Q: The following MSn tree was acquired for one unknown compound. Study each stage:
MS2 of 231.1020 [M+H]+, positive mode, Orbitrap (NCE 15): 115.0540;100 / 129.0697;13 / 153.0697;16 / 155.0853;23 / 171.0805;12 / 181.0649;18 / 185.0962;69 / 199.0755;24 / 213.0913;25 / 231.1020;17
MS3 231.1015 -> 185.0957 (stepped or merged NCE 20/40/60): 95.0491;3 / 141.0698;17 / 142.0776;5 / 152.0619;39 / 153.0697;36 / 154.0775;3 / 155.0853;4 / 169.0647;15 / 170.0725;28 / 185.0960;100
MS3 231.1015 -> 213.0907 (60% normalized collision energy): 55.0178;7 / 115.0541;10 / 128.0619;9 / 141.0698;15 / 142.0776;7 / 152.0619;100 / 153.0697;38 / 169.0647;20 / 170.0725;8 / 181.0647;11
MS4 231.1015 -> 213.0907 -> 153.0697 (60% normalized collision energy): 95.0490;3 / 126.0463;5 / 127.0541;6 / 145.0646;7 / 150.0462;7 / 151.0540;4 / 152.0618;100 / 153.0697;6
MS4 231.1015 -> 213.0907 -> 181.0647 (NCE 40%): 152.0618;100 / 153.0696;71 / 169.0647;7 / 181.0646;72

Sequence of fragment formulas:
C14H15O3+ -(CH2O2)-> C13H13O+
C14H15O3+ -(H2O)-> C14H13O2+ -(C2H4O2)-> C12H9+
C14H15O3+ -(H2O)-> C14H13O2+ -(CH4O)-> C13H9O+
Proposed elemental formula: C14H14O3. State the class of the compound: Phenylpropanoids and polyketides / Kavalactones. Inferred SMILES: C(=Cc1ccccc1)C1CC(OC)=CC(=O)O1. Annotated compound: Kawain. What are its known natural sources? Piper methysticum, Piper majusculum and others.
